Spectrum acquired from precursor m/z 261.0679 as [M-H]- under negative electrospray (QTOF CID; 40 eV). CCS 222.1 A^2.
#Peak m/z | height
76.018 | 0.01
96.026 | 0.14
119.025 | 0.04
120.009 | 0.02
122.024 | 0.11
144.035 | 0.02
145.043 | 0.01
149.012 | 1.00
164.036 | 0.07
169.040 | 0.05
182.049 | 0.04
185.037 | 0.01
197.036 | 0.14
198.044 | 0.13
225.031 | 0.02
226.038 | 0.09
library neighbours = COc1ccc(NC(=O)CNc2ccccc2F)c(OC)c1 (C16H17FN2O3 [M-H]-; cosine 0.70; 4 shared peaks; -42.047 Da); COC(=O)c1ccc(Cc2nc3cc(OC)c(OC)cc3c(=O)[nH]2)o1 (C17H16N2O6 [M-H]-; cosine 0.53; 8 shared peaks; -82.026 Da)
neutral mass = 262.0754
formula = C13H11FN2O3
fragments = 197.036 C11H5N2O2-, 149.012 C7H3NO3-, 96.026 C5H3FN-
groups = amide, phenol, methoxy, benzene ring, pyridine, aryl fluoride
smiles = COc1ccc(O)c(NC(=O)c2ccncc2F)c1
